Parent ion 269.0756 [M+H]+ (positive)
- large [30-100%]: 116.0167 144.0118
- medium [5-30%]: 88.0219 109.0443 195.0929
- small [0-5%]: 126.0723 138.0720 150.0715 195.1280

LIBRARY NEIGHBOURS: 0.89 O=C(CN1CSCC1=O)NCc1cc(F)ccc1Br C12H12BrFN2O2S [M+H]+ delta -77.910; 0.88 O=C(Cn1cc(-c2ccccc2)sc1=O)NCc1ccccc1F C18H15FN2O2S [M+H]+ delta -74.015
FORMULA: C12H13FN2O2S
DIAGNOSTIC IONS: 109.0443 = fluorobenzyl
SMILES: O=C(CN1CSCC1=O)NCc1cccc(F)c1
INSTRUMENT: Bruker timsTOF Pro 2
COLLISION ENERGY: 20 eV
CCS: 162.7
